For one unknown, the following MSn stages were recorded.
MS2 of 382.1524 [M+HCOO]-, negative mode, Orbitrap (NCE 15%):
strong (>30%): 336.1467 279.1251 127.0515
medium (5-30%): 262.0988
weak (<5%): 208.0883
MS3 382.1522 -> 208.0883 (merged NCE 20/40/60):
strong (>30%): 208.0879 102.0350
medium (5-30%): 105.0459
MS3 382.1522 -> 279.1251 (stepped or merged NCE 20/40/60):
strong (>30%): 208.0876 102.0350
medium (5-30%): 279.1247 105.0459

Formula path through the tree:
C19H20N5O4- -(C6H10N2O4)-> C13H10N3-
C19H20N5O4- -(C3H5NO3)-> C16H15N4O-
Which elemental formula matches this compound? C18H19N5O2. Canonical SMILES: N(CCC(=O)Nc1ccc(-n2ncc3ccccc32)cc1)C(=O)NC.
